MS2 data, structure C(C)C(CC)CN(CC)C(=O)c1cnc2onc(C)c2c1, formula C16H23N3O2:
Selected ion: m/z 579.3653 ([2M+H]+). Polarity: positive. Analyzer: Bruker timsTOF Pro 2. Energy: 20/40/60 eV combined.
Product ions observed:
mz = { 161.035,163.051,206.093,290.187 };
rel = { 0.079,0.053,0.169,1.000 };
annotation = ["C8H5N2O2+","C8H7N2O2+","C10H12N3O2+","C16H24N3O2+"]
